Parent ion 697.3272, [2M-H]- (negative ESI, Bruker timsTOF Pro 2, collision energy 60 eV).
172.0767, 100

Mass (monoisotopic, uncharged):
349.1678
Which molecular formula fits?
C22H23NO3
Determine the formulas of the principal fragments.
172.0767 C11H10NO-
Give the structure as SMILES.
CCC(CNC(=O)C1C2Cc3ccccc3C21)(C(=O)O)c1ccccc1
